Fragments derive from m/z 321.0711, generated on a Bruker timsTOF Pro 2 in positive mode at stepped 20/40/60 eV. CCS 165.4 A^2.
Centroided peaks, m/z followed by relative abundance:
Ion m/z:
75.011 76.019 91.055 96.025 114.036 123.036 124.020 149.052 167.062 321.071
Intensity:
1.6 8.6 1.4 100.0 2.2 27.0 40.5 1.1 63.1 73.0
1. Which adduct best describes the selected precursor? [M+H]+
2. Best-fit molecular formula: C15H13FN2O3S
3. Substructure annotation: amide, benzene ring, pyridine, aryl fluoride
4. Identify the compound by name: 4-(5-fluoropyridine-2-carbonyl)-2,3,4,5-tetrahydro-1lambda6,4-benzothiazepine-1,1-dione
5. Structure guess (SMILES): O=C(c1ccc(F)cn1)N1CCS(=O)(=O)c2ccccc2C1
